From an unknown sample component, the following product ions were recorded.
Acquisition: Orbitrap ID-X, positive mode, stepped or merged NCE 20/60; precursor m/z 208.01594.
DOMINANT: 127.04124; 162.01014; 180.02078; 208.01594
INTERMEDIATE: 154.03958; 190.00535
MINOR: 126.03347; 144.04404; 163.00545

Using [M+H]+, the arithmetic 208.01594 - 1.0073 gives 207.0087 Da for M.
Formula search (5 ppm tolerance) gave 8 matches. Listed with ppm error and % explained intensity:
C10H6ClNO2 -0.2 ppm, 93%
C9H6NO3P +0.6 ppm, 73%
C5H3F2N3O4 -2.4 ppm, 40%
C5H7Cl2N5 +3.9 ppm, 0%
Assigned: C10H6ClNO2; ppm error -0.2; rings + double bonds 8.
Explained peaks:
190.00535 C10H5ClNO+, loss of water (H2O)
180.02078 C9H7ClNO+, loss of carbon monoxide (CO)
162.01014 C9H5ClN+, loss of formic acid (or H2O + CO) (CH2O2)
144.04404 C9H6NO+, loss of CHClO
127.04124 C9H5N+, loss of CH2ClO2
Parts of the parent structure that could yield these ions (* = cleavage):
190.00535 *C(=O)c1cc(Cl)cc2cccnc12
162.01014 *c1cc(Cl)cc2cccnc12
127.04124 *c1cc(*)c2ncccc2c1
Note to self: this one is O=C(O)c1cc(Cl)cc2cccnc12, C10H6ClNO2.
